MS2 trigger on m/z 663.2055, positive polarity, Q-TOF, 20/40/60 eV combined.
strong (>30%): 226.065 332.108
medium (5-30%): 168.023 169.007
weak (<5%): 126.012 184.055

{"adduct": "[2M+H]+", "neutral_mass": "331.0991", "formula": "C16H17N3O3S", "fragments": "184.055 C7H10N3OS+, 169.007 C6H5N2O2S+, 168.023 C6H6N3OS+", "smiles": "CC(=O)Nc1nc(C(=O)N2Cc3ccccc3OCC2C)cs1"}
